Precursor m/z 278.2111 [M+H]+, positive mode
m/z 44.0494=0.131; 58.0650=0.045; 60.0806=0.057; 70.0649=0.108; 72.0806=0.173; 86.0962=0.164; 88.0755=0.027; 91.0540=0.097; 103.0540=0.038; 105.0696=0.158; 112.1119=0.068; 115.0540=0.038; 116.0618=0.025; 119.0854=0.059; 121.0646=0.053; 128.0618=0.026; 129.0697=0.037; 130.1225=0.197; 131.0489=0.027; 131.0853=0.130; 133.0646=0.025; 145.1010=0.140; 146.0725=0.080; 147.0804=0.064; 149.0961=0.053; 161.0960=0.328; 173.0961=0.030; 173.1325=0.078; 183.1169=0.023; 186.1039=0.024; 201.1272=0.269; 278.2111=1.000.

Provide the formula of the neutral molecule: C17H27NO2. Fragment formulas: 201.1272 C14H17O+, 161.0960 C11H13O+, 130.1225 C7H16NO+. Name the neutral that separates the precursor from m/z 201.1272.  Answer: C3H11NO. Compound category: Benzenoids / Indanes. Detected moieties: alcohol; secondary amine; benzene ring. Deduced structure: Cc1ccc(OCC(O)C(C)NC(C)C)c2c1CCC2. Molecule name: Zenidolol. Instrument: Orbitrap ID-X, MSn scans merged into one pseudo-MS2. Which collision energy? stepped or merged NCE 20/30/40/45/60.
